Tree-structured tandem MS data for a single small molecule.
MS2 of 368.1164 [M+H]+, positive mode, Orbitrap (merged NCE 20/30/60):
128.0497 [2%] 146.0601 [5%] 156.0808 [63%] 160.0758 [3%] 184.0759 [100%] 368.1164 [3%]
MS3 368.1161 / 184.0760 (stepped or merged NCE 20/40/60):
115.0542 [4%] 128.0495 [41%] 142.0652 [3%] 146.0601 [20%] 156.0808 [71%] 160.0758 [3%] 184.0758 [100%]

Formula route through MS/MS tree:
C20H19ClN3O2+, minus C8H9ClN2O gives C12H10NO+
Formula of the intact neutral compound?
C20H18ClN3O2
Any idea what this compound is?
N-{[(4-chlorophenyl)carbamoyl]methyl}-3-(quinolin-2-yl)propanamide
Connectivity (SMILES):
c12ccccc1ccc(CCC(=O)NCC(=O)Nc1ccc(Cl)cc1)n2
